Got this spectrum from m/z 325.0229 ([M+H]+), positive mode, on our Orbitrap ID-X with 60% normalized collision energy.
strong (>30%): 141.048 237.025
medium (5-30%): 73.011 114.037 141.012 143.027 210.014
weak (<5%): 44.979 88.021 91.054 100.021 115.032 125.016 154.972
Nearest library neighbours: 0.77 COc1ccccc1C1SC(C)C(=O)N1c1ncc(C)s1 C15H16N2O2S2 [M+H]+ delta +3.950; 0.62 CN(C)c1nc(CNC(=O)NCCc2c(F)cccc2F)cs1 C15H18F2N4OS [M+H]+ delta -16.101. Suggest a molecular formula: C14H13ClN2OS2. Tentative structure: Cc1cnc(N2C(=O)C(C)SC2c2ccc(Cl)cc2)s1. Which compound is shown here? 2-(4-chlorophenyl)-5-methyl-3-(5-methyl-1,3-thiazol-2-yl)-1,3-thiazolidin-4-one.
